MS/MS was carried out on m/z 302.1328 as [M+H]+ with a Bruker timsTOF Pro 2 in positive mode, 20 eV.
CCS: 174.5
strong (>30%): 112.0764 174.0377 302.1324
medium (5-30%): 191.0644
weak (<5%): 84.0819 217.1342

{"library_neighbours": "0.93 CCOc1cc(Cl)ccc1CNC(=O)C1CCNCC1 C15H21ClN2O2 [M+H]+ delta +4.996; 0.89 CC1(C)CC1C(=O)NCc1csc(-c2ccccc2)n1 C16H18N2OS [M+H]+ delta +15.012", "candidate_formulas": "C12H22ClF2NO3 (-0.3 ppm), C16H19N3OS (+2.1 ppm), C11H14F3N7 (-2.5 ppm); 34 CHNOPSFCl formulas within 10 ppm", "formula": "C16H19N3OS", "precursor_ion": "C16H20N3OS+", "diagnostic_ions": "84.0819 = tetrahydropyridinium (piperidine type)", "rdbe": "9", "groups": "amide; secondary amine; benzene ring; piperidine; thiazole", "smiles": "O=C(NC(c1ccccc1)c1nccs1)C1CCNCC1"}
